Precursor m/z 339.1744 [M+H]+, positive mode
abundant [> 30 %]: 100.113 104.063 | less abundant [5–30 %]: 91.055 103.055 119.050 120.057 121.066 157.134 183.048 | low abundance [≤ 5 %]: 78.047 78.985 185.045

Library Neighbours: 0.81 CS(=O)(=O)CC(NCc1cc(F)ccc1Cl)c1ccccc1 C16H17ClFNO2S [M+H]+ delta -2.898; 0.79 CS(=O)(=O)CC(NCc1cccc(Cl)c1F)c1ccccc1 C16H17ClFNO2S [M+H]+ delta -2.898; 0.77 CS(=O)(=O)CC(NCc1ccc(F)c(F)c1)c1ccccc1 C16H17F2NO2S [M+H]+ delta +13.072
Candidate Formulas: C25H22O (+0.2 ppm), C17H26N2O3S (+2.1 ppm), C10H20F6N6 (+5.2 ppm), C18H27O4P (+7.2 ppm), C12H24F2N6OS (-8.6 ppm); 44 CHNOPSFCl formulas within 10 ppm
Formula: C17H26N2O3S
Rdbe: 6
Smiles: CC1CCCN(C(=O)CNC(CS(C)(=O)=O)c2ccccc2)C1
Instrument: Bruker timsTOF Pro 2
Collision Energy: 40 eV
Ccs: 182.9
